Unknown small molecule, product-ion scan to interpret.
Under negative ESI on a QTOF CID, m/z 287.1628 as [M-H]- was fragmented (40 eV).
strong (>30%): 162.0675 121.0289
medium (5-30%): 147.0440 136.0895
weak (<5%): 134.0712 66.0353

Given [M-H]-, one obtains M = 287.1628 + 1.0073 = 288.1701 Da.
Against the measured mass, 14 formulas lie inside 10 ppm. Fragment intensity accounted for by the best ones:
C16H23F3O -0.1 ppm, 97%
C14H20N6O +0.8 ppm, 100%
C9H20F4N6 +5.3 ppm, 78%
C18H24O3 -8.6 ppm, 97%
Checked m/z 134.0712 again - fits C7H8N3- under C14H20N6O, nothing fits under C18H24O3.
The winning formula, C14H20N6O, shows a +0.8 ppm deviation and RDBE 8.
Explained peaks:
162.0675 C8H8N3O-, loss of C6H11N3
136.0895 C7H10N3-, loss of C7H9N3O
134.0712 C7H8N3-, loss of C7H11N3O
Output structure CC1CC1c1cc(NC(=O)Nc2ccn(C(C)C)n2)[nH]n1, formula C14H20N6O.
